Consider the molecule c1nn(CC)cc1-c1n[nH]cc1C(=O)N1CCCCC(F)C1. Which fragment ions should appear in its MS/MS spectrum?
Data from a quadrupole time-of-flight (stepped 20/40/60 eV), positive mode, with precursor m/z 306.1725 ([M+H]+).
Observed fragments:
Ion m/z: 94.040; 98.097; 105.045; 106.040; 118.040; 118.103; 134.035; 134.072; 143.036; 146.072; 159.067; 161.046; 162.067; 171.067; 189.078; 306.173
int: 2; 8; 4; 8; 2; 4; 14; 6; 8; 2; 4; 39; 12; 4; 87; 100
ion: C4H4N3+; C6H12N+; -; C5H4N3+; C6H4N3+; C6H13FN+; C6H4N3O+; C7H8N3+; C7H3N4+; C8H8N3+; C8H7N4+; C7H5N4O+; C8H8N3O+; C9H7N4+; C9H9N4O+; C15H21FN5O+
CCS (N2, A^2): 173.6
